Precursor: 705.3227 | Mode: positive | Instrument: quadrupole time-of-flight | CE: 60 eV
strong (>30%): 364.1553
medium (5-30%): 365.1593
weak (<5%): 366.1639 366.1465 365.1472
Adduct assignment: [2M+Na]+. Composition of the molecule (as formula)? C17H27NO4S. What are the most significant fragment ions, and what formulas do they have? 364.1553 C17H27NNaO4S+. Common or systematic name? 4-(4,5-dimethyl-2-propoxybenzenesulfonyl)-2,6-dimethylmorpholine. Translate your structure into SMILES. C(C)COc1cc(C)c(C)cc1S(=O)(=O)N1CC(C)OC(C)C1.
